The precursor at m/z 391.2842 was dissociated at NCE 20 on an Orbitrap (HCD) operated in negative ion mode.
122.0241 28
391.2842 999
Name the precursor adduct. [M-H]-
Which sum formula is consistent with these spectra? C24H40O4
What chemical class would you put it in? Lipids and lipid-like molecules > Steroids and steroid derivatives > Bile acids, alcohols and derivatives
Canonical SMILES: CC(CCC(=O)O)C1CCC2C3C(O)CC4CC(O)CCC4(C)C3CCC12C
